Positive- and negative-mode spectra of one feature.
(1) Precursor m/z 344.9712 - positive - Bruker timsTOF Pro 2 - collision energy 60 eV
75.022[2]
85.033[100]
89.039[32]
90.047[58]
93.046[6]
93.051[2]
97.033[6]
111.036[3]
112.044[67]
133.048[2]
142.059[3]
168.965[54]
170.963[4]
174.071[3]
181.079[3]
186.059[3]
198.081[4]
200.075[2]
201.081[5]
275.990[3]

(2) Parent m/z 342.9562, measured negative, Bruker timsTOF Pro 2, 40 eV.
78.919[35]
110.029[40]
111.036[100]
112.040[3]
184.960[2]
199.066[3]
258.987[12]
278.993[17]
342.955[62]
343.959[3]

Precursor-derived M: 343.9639 from 344.9712 as [M+H]+, 343.9635 from 342.9562 as [M-H]-.
FORMULA: C12H10BrFN2O2S
FRAGMENTS: from the [M-H]- precursor, 111.036 C5H4FN2-; 78.919 Br-
NAME: 3-bromo-N-(3-fluoropyridin-4-yl)-5-methylbenzene-1-sulfonamide
SMILES: Cc1cc(Br)cc(S(=O)(=O)Nc2ccncc2F)c1
